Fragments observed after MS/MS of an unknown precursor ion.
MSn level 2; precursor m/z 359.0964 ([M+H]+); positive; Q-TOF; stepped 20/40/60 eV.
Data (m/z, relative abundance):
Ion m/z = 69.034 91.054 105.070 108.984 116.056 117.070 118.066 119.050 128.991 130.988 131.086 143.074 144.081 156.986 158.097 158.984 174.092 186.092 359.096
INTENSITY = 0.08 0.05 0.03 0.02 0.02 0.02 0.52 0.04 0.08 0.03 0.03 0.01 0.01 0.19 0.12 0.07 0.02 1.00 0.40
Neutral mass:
358.0884
Assigned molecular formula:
C19H16ClFN2O2
Structure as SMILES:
Cc1ccc(-c2nc(CCNC(=O)c3cccc(Cl)c3F)co2)cc1
